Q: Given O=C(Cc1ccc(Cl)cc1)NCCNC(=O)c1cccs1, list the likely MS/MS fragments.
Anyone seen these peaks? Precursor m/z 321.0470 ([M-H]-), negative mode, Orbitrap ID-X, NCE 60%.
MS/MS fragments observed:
41.9980, 0.618 (CNO-)
82.9954, 1.000 (C4H3S-)
85.0400, 0.134
125.0155, 0.093
150.9947, 0.098
